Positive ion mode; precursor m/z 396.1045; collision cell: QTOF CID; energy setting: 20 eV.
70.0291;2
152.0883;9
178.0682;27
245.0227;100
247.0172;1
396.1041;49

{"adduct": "[M+H]+", "candidate_formulas": "C17H16ClF2N5O2 (+2.9 ppm), C11H19Cl2N9O3 (-4.0 ppm), C10H22ClN3O11 (+7.4 ppm), C13H27ClFNO5S2 (-7.8 ppm), C9H15ClF5N9O (-9.1 ppm); 166 CHNOPSFCl formulas within 10 ppm", "formula": "C17H16ClF2N5O2", "fragments": "245.0227 C11H6ClN4O+; 178.0682 C7H10F2NO2+; 152.0883 C6H12F2NO+", "smiles": "c1cc(Cl)cc(C#N)c1-n1ccc(NC(=O)N2CCOC(C)(C(F)F)C2)n1"}
